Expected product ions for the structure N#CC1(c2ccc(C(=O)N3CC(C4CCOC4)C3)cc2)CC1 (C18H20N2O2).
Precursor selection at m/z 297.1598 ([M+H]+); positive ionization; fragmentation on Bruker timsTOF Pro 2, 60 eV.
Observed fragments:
Large, >30%: 115.0551 [C9H7+] | Medium, 5-30%: 89.0394 [C7H5+],116.0503 [C8H6N+],140.0504 [C10H6N+],141.0579 [C10H7N+],142.0653 [C10H8N+],170.0609 [C11H8NO+] | Small, <5%: 114.0481 [C9H6+]
